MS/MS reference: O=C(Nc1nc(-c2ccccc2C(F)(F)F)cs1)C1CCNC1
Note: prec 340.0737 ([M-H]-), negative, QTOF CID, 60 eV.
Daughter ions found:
# major (above 30% of base peak)
138.067 / 173.018
# moderate (5-30%)
95.026 / 242.014
# minor (below 5%)
169.020 / 183.002 / 200.999 / 241.005
